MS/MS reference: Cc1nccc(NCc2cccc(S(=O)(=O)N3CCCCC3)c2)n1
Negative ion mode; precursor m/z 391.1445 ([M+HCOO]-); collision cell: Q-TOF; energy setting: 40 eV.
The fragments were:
mz,intensity,formula
64.9692,8,HO2S-
108.0547,6,
148.0441,59,C5H10NO2S-
197.0919,4,
197.0995,8,
224.0728,3,
343.1239,4,
345.1403,100,C17H21N4O2S-
CCS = 189.2
